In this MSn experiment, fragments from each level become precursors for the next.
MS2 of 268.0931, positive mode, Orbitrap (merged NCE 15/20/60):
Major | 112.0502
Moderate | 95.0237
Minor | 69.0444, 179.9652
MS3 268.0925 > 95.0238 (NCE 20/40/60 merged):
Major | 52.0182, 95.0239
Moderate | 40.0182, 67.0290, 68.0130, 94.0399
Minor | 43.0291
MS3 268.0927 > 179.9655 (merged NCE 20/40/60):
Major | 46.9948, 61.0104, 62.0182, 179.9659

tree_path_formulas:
C11H14N3O5+ -(C7H11NO4)-> C4H3N2O+
1. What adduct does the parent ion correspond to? [M+H]+
2. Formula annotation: C11H13N3O5
3. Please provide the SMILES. C#CC1(O)C(CO)OC(n2ccc(N)nc2=O)C1O
4. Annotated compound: ethynylcytidine
